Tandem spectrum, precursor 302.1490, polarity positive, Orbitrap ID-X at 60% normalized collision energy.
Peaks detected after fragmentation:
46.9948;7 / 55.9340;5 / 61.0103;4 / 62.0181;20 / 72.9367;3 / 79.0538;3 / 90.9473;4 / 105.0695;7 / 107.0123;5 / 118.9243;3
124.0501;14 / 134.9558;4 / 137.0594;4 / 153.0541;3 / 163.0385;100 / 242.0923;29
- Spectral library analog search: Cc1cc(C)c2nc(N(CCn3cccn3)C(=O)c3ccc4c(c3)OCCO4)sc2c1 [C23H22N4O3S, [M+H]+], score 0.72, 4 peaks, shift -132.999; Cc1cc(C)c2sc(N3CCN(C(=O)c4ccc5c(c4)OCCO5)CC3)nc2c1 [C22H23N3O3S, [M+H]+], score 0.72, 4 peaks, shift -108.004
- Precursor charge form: [M+H]+
- What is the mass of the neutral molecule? 301.1426
- What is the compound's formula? C16H19N3O3
- What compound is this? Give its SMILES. Cc1cc(NC(=O)c2ccc3c(c2)OCCO3)n(C(C)C)n1
